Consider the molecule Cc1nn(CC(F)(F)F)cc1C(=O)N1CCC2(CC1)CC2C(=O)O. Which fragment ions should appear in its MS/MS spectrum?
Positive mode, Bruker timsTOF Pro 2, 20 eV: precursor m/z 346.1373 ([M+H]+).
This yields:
138.092(93) "C8H12NO+"
191.043(999) "C7H6F3N2O+"
328.127(344) "C15H17F3N3O2+"
346.138(524) "C15H19F3N3O3+"
